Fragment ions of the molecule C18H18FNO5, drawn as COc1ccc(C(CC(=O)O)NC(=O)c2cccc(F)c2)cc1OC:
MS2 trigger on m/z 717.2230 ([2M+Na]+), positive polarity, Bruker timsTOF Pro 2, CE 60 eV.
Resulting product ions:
142.0813 36
162.0323 999 C7H6FNNaO+
178.0975 68
187.0734 215 C10H12NaO2+
188.0716 50
209.0824 33
230.0810 32
285.1099 34
CCS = 266.0
